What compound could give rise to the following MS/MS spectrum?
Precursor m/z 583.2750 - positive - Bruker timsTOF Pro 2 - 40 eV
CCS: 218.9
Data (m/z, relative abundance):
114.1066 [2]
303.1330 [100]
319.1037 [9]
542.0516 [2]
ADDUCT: [2M+Na]+
NEUTRAL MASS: 280.1423
PRECURSOR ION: C28H40N4NaO8+
FORMULA: C14H20N2O4
RDBE: 6
GROUPS: carboxylic acid, amide
SMILES: Cc1conc1CNC(=O)CC1CCC(C(=O)O)CC1
